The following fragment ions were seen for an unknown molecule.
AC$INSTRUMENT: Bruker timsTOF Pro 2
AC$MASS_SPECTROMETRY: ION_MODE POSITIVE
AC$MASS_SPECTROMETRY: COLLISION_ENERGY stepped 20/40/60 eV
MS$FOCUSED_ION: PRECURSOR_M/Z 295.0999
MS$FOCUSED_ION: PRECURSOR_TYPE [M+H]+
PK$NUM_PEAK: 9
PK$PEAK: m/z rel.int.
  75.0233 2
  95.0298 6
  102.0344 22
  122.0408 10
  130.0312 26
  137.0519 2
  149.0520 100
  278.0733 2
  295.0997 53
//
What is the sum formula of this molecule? C16H11FN4O. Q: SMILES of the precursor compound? N#Cc1cccc(C(=O)NCc2nc3cc(F)ccc3[nH]2)c1.
